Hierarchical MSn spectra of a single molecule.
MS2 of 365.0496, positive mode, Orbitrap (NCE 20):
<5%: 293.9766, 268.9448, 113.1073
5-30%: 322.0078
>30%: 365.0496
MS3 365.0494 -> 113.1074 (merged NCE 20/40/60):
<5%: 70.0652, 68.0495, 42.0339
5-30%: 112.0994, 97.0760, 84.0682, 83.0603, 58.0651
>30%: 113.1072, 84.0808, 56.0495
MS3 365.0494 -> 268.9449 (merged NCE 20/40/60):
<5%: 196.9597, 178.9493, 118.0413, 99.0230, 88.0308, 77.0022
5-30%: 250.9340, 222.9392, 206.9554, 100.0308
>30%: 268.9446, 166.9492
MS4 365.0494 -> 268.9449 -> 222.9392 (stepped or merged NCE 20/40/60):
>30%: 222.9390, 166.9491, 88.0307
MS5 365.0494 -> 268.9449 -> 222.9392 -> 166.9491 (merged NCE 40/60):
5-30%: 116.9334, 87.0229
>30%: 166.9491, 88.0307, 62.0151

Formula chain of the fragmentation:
C16H18BrN2O3+ -(C10H5BrO3)-> C6H13N2+
ADDUCT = [M+H]+
FORMULA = C16H17BrN2O3
SMILES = CCN1CCN(C(=O)c2cc3cc(Br)ccc3oc2=O)CC1
